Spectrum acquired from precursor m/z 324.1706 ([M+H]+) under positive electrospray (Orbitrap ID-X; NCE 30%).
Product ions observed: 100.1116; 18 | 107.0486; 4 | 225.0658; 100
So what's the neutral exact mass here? 323.1634
Formulas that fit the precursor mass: C19H21N3O2 (-0.2 ppm), C11H23ClFN7O (-1.1 ppm), C16H25ClF3N (+1.7 ppm), C14H22ClN7 (+2.5 ppm), C12H18FN9O (+4.6 ppm); 14 CHNOPSFCl formulas within 5 ppm
Assigned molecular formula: C19H21N3O2
What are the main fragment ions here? 225.0658 C13H9N2O2+, 107.0486 C7H7O+, 100.1116 C6H14N+
Loss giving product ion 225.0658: C6H13N
Double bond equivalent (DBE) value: 11
Which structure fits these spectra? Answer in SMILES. O=C(Nc1ccccc1C(=O)N1CCCCCC1)c1ccncc1
